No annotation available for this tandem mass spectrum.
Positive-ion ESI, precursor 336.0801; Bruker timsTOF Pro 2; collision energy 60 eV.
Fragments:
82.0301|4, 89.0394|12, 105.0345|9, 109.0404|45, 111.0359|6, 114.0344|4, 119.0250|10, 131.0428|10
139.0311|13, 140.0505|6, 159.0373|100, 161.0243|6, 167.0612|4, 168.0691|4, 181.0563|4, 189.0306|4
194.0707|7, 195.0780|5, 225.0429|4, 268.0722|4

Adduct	[M+H]+
Neutral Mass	335.0718
Precursor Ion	C15H12F2N3O4+
Fragments	268.0722 C14H10N3O3+, 194.0707 C12H8N3+, 159.0373 C6H5F2N2O+, 131.0428 C5H5F2N2+
Formula	C15H11F2N3O4
Rdbe	11
Groups	carboxylic acid; amide; benzene ring; furan; pyrazole
Smiles	FC(F)c1c(C(=O)Nc2ccc3oc(C(=O)O)cc3c2)cnn1C
